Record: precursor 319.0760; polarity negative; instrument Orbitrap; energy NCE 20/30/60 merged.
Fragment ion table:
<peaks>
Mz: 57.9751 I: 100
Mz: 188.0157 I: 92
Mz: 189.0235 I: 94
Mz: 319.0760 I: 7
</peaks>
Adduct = [M-H]-
Neutral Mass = 320.0844
Candidate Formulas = C15H13F5O2 (-0.9 ppm), C8H22ClN4O3PS (-1.9 ppm), C16H12N6S (-3.6 ppm); 43 CHNOPSFCl formulas within 5 ppm
Formula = C16H12N6S
Precursor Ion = C16H11N6S-
Fragments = 189.0235 C8H5N4S-, 188.0157 C8H4N4S-
Groups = thioether; benzene ring; imidazole
Name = 3-[(1H-benzimidazol-2-ylmethyl)sulfanyl]-9H-[1,2,4]triazolo[4,3-a]benzimidazole
Smiles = c1ccc2[nH]c(CSc3n[nH]c4nc5ccccc5n34)nc2c1
